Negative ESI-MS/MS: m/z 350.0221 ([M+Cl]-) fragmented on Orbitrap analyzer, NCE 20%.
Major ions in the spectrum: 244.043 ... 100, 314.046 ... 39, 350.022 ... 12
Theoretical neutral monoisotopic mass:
315.0541
Which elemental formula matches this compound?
C14H12F3NO2S
Which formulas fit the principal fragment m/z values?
314.046 C14H11F3NO2S-, 244.043 C13H10NO2S-
Predicted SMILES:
O=C(NCC(O)(c1ccccc1)C(F)(F)F)c1ccsc1
